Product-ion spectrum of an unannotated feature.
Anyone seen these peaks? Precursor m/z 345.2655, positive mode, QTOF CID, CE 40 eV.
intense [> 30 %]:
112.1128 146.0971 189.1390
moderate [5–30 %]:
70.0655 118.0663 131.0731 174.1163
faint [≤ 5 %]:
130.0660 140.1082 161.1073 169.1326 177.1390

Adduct [M+H]+ -> M = 345.2655 - 1.0073 = 344.2582 Da
Candidates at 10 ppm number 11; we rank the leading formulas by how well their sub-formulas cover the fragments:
C20H32N4O +1.8 ppm, 100%
C13H29FN10 +6.3 ppm, 54%
C17H33FN4O2 -1.5 ppm, 50%
The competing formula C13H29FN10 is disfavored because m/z 140.1082, explained by C20H32N4O as C8H14NO+, is not a subformula ion of it.
Formula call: C20H32N4O | +1.8 ppm | RDBE 7
Observed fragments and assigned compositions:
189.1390 C12H17N2+, loss of C8H16N2O
174.1163 C11H14N2+, loss of C9H19N2O
146.0971 C10H12N+, loss of C10H21N3O
131.0731 C9H9N+, loss of C11H24N3O
118.0663 C8H8N+, loss of C12H25N3O
112.1128 C7H14N+, loss of C13H19N3O
70.0655 C4H8N+, loss of C16H25N3O
Pieces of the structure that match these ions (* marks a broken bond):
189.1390 *Cc1ccccc1N1CCN(C)CC1
174.1163 *c1ccccc1N1CCN(C)CC1
112.1128 *CN1CCC(C)CC1
Our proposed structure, CC1CCN(CC(=O)NCc2ccccc2N2CCN(C)CC2)CC1, matches the formula C20H32N4O.
